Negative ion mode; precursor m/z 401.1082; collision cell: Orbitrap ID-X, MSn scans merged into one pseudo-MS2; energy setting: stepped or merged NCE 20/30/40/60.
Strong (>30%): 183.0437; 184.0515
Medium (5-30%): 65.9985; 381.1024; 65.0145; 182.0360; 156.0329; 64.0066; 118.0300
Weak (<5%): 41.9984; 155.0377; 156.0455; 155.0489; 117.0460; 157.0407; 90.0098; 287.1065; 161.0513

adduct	[M-H]-
formula	C19H19FN4O3S
smiles	CNS(=O)(=O)c1cccc(C(C)NC(=O)c2cn[nH]c2-c2ccccc2F)c1
